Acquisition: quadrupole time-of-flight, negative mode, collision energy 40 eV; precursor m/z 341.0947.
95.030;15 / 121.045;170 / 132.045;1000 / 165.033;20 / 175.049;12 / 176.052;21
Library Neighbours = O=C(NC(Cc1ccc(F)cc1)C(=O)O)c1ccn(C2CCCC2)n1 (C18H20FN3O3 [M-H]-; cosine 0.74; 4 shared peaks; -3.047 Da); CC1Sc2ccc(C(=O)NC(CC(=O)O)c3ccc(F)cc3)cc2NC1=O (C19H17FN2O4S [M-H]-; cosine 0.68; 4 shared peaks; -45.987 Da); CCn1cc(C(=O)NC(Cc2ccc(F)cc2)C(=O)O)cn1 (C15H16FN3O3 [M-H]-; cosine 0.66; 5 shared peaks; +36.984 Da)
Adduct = [M-H]-
Candidate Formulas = C18H15FN2O4 (+1.1 ppm), C14H24Cl2O5 (+5.5 ppm), C9H20FN6O3PS (-5.7 ppm); 87 CHNOPSFCl formulas within 10 ppm
Formula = C18H15FN2O4
Precursor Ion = C18H14FN2O4-
Smiles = Cc1ccc2oc(C(=O)NC(CC(=O)O)c3ccc(F)cc3)cc2n1
Name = 3-(4-fluorophenyl)-3-({5-methylfuro[3,2-b]pyridin-2-yl}formamido)propanoic acid
